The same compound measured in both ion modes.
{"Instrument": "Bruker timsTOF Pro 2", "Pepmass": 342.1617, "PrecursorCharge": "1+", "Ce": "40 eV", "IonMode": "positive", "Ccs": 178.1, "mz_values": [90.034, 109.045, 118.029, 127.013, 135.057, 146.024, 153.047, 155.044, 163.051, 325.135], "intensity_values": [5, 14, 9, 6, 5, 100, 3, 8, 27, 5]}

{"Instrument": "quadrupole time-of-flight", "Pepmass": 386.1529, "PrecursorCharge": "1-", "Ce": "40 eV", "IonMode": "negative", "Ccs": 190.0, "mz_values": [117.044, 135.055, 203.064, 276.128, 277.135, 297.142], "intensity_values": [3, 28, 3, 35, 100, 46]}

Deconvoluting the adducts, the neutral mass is 341.1544 from 342.1617 as [M+H]+, 341.1547 from 386.1529 as [M+HCOO]-.
FORMULA	C19H20FN3O2
FRAGMENTS	from the [M+H]+ precursor, 325.135 C19H18FN2O2+; 163.051 C8H7N2O2+; 146.024 C8H4NO2+; 118.029 C7H4NO+; 109.045 C7H6F+
SMILES	NC(=O)Nc1cccc(C(=O)N2CCCC2Cc2ccc(F)cc2)c1
